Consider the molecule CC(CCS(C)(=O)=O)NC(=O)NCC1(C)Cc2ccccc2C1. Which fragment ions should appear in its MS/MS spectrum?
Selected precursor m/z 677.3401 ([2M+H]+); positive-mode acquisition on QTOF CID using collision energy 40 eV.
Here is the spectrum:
# low abundance
81.0014
# less abundant
162.1279; 135.0483
# abundant
152.0746
CCS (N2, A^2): 254.6
